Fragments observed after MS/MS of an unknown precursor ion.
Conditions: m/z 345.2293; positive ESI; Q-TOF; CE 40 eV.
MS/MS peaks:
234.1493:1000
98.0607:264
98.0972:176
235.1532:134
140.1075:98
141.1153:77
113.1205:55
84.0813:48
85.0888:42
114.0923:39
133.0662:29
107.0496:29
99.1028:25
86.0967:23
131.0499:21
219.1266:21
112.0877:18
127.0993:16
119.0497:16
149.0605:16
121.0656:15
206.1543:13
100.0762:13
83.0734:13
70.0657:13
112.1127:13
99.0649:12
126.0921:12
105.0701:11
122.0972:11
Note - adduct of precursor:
[M+H]+
Deduce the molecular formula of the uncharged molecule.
C19H28N4O2
Best-matching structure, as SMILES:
CC1(C)CN(Cc2nnc(C)n2CC)CC(COc2ccccc2)O1
